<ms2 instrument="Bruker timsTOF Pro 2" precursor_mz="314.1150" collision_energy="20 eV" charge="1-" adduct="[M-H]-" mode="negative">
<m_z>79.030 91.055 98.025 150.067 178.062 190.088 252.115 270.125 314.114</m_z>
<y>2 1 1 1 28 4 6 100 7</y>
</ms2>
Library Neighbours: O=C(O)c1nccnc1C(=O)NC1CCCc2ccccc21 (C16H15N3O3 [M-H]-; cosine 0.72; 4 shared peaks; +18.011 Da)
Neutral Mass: 315.1219
Formula: C16H17N3O4
Smiles: c1ccccc1CC(O)C(C)NC(=O)c1cnc(C(=O)O)cn1
